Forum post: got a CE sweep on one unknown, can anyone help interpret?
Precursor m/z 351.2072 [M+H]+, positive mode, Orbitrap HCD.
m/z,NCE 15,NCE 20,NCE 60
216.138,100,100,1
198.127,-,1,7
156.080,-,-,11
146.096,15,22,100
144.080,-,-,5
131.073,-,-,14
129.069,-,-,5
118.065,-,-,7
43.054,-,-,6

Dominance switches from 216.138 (C14H18NO+) to 146.096 (C10H12N+) across the collision energy range.
Formula: C22H26N2O2
Smiles: CC(=O)N(c1ccccc1)C1CC(C)N(C(=O)C(C)C)c2ccccc21
Name: N-[2-methyl-1-(2-methylpropanoyl)-3,4-dihydro-2H-quinolin-4-yl]-N-phenylacetamide
